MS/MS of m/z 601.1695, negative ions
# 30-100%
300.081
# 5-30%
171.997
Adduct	[2M-H]-
Formula	C14H17ClFNO3
Precursor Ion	C28H33Cl2F2N2O6-
Fragments	300.081 C14H16ClFNO3-; 171.997 C7H4ClFNO-
Smiles	CC(C)C(C)(CC(=O)O)NC(=O)c1ccc(Cl)c(F)c1
Name	3-[(4-chloro-3-fluorophenyl)formamido]-3,4-dimethylpentanoic acid
Instrument	Bruker timsTOF Pro 2
Collision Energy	20/40/60 eV combined
Ccs	235.7
